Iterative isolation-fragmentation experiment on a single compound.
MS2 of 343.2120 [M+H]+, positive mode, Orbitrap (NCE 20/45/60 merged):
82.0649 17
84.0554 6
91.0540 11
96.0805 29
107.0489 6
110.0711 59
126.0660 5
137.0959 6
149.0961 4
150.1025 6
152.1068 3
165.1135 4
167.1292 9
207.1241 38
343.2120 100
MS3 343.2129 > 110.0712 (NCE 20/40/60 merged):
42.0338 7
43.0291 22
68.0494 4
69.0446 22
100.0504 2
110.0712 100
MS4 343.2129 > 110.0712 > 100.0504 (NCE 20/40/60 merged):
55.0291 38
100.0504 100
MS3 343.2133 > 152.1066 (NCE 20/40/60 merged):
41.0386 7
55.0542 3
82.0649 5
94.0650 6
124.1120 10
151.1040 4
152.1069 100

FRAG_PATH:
C19H27N4O2+ -(C14H19NO2)-> C5H8N3+
FORMULA	C19H26N4O2
SMILES	CC(C)c1cccc(OCC(=O)N2CCC(c3nncn3C)CC2)c1
